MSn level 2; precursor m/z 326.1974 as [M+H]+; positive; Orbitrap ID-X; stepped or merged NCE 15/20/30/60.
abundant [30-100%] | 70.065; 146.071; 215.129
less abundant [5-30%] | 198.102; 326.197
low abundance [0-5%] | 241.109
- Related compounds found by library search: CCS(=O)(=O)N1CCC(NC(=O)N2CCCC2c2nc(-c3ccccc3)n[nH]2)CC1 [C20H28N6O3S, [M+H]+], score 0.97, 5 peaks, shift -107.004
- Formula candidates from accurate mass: C18H23N5O (-0.4 ppm), C10H25ClFN9 (-1.3 ppm), C15H32FNOS2 (-2.5 ppm), C17H27NO5 (+3.7 ppm), C15H29F2NO2S (+4.4 ppm); 10 CHNOPSFCl formulas within 5 ppm
- Suggest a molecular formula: C18H23N5O
- Fragment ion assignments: 241.109 C13H13N4O+; 215.129 C12H15N4+; 198.102 C12H12N3+; 146.071 C8H8N3+; 70.065 C4H8N+
- Any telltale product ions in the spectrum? 70.065 = pyrrolinium (proline/pyrrolidine immonium)
- Structure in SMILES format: O=C(NC1CCCC1)N1CCCC1c1nc(-c2ccccc2)n[nH]1
